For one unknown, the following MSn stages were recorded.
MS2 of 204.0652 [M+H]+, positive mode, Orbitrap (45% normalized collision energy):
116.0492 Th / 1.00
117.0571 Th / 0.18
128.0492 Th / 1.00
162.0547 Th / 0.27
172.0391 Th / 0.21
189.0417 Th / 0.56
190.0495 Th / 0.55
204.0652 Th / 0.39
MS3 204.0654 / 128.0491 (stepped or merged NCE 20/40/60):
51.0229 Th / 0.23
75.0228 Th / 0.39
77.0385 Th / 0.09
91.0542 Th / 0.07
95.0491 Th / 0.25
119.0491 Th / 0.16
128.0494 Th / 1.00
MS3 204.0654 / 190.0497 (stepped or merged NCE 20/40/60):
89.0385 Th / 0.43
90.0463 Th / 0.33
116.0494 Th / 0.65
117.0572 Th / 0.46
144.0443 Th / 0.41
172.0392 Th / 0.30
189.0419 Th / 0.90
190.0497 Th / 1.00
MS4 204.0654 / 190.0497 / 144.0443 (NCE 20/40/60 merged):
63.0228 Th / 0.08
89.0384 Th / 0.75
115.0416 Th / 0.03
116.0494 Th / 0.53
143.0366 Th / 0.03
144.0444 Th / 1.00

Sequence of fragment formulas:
C11H10NO3+, minus C2H4O3 gives C9H6N+
C11H10NO3+, minus CH2 gives C10H8NO3+, minus CH2O2 gives C9H6NO+
formula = C11H9NO3
class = Quinolines and derivatives
smiles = c12ccccc1c(C(=O)O)cc(OC)n2
